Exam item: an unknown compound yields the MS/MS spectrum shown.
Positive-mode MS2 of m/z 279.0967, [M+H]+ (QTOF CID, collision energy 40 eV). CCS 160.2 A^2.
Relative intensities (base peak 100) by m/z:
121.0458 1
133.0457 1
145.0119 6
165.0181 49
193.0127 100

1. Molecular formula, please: C14H15FN2OS
2. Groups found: amide; primary amine; benzene ring; pyrrolidine; thiophene; aryl fluoride
3. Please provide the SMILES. Cc1c(C(=O)N2CCC(N)C2)sc2cccc(F)c12
4. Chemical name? (3R)-1-(4-fluoro-3-methyl-1-benzothiophene-2-carbonyl)pyrrolidin-3-amine
